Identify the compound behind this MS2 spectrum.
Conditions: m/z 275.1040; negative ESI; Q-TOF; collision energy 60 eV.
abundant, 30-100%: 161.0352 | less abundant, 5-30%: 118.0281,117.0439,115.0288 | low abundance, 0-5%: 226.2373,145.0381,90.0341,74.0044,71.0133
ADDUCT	[M-H]-
FORMULA	C14H16N2O4
SMILES	CC(C)OC(=O)CCn1c(=O)[nH]c2ccccc2c1=O
